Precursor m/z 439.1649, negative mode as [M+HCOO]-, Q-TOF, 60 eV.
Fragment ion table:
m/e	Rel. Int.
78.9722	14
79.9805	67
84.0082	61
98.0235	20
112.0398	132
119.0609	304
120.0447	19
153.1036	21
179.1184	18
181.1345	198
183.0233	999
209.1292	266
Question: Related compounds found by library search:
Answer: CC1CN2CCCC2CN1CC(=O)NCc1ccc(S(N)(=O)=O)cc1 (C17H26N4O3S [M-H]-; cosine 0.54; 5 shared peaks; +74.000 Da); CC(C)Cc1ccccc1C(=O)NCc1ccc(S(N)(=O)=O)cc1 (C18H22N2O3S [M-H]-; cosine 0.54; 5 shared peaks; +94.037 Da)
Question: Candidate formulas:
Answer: C18H26N4O4S (-2.0 ppm), C9H25F3N10S2 (+2.5 ppm), C18H23FN4O5 (+3.7 ppm); 111 CHNOPSFCl formulas within 10 ppm
Question: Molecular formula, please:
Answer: C18H26N4O4S
Question: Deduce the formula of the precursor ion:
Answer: C19H27N4O6S-
Question: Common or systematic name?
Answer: 3-{4-[2-(aminomethyl)-3-methylpiperidine-1-carbonyl]-2-oxopyrrolidin-1-yl}benzene-1-sulfonamide
Question: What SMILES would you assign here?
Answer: CC1CCCN(C(=O)C2CC(=O)N(c3cccc(S(N)(=O)=O)c3)C2)C1CN
